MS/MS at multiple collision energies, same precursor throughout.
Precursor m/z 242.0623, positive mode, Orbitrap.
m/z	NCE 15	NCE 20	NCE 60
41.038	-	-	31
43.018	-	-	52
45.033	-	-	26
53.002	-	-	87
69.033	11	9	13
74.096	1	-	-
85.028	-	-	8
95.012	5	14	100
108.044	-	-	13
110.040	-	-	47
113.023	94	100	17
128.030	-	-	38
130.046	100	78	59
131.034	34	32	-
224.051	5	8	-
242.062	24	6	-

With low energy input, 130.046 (C6H6F2N+) is the prominent product ion; with high energy input, 95.012 (C5H3O2+) is.
{"adduct": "[M+H]+", "fragments": "130.046 C6H6F2N+, 128.030 C6H4F2N+, 113.023 C5H5O3+, 110.040 C6H5FN+, 95.012 C5H3O2+, 69.033 C4H5O+, 53.002 C3HO+, 45.033 C2H5O+", "formula": "C11H9F2NO3", "smiles": "O=C(O)C1(C(=O)Nc2c(F)cccc2F)CC1"}
